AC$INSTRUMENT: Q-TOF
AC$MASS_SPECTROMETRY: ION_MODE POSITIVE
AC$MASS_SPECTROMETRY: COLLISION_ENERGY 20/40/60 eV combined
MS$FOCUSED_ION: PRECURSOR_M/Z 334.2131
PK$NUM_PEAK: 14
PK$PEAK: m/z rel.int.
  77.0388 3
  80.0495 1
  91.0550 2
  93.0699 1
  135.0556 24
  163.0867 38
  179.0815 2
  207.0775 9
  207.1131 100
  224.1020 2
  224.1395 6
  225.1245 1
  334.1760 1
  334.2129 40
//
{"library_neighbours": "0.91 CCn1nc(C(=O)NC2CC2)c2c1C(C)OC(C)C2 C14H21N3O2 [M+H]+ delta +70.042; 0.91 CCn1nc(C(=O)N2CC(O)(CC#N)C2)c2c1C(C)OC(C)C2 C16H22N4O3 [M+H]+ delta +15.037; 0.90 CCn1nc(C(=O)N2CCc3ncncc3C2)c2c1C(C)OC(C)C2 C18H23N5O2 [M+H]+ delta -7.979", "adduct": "[M+H]+", "formula": "C18H27N3O3", "fragments": "224.1395 C11H18N3O2+, 207.1131 C11H15N2O2+, 163.0867 C9H11N2O+, 135.0556 C7H7N2O+, 77.0388 C6H5+", "smiles": "N(C(=O)c1nn(CC)c2c1CC(C)OC2C)C1CC2(CC(O)C2)C1"}
